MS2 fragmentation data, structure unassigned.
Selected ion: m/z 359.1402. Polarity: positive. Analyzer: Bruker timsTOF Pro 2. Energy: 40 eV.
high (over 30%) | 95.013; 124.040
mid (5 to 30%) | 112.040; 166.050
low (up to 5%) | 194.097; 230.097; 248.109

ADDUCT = [M+H]+
NEUTRAL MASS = 358.1317
PRECURSOR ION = C22H19N2O3+
FRAGMENTS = 194.097 C14H12N+; 166.050 C8H8NO3+; 124.040 C6H6NO2+; 112.040 C5H6NO2+; 95.013 C5H3O2+
FORMULA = C22H18N2O3
RDBE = 15
GROUPS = amide, benzene ring, furan, alkyne
SMILES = O=C(CCNC(=O)c1ccco1)Nc1cccc(C#Cc2ccccc2)c1
